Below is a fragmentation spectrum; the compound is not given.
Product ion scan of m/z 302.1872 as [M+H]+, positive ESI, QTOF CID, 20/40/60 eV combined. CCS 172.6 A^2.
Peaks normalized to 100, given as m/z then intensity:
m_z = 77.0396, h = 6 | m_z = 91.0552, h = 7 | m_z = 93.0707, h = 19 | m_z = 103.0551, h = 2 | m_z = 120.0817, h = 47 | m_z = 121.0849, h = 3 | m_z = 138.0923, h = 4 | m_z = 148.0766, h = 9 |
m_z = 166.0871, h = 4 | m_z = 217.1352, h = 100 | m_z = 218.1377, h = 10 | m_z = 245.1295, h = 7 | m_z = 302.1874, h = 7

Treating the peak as [M+H]+ leaves a neutral of 302.1872 - 1.0073 = 301.1799 Da.
Exam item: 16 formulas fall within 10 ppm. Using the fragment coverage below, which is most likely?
C8H25FN7O2P +2.6 ppm, 53%
C17H23N3O2 +3.0 ppm, 96%
C12H24ClN7 +5.8 ppm, 92%
C10H20FN9O +8.1 ppm, 94%
Rather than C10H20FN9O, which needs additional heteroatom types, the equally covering C17H23N3O2 is selected (+3.0 ppm, RDBE 8).
Fragment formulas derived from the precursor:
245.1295 C14H17N2O2+, loss of C3H7N
217.1352 C13H17N2O+, loss of C4H7NO
148.0766 C9H10NO+, loss of C8H14N2O
120.0817 C8H10N+, loss of C9H14N2O2
91.0552 C7H7+, loss of C10H17N3O2
Bond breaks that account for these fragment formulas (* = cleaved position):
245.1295 *C(=O)C1CCCN1C(=O)c1cccc(C(C)C)n1
217.1352 *C1CCCN1C(=O)c1cccc(C(C)C)n1
148.0766 *C(=O)c1cccc(C(C)C)n1
120.0817 *c1cccc(C(C)C)n1
Final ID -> CC(C)c1cccc(C(=O)N2CCCC2C(=O)NC2CC2)n1 | C17H23N3O2
